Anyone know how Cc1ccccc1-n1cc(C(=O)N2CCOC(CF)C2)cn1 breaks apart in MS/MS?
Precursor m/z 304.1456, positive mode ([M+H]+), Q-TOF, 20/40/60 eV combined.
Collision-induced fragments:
ABUNDANT (30-100%): m/z 185.071	304.146
LESS ABUNDANT (5-30%): m/z 91.055	130.065	142.055
LOW ABUNDANCE (0-5%): m/z 103.055	118.065	156.069	157.076	158.060	159.057
Collision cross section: 172.6
